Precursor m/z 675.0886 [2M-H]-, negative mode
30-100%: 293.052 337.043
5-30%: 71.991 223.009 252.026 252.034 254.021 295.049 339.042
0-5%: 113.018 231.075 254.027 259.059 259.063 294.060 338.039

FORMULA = C15H15ClN2O3S
SMILES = CC(C)(C(=O)NCc1nc(C(=O)O)cs1)c1ccc(Cl)cc1
INSTRUMENT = Bruker timsTOF Pro 2
COLLISION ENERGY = 20/40/60 eV combined
CCS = 246.0
